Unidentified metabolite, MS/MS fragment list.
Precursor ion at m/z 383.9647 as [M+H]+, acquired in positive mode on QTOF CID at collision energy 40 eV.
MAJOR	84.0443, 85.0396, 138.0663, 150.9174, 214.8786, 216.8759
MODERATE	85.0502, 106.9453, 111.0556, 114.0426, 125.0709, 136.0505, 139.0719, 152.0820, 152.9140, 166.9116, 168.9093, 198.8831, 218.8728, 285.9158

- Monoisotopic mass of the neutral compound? 382.9568
- Candidate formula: C11H11Cl2N3O4S2
- SMILES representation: c1(C2CN(S(=O)(=O)c3cc(Cl)sc3Cl)CCO2)nnc(C)o1
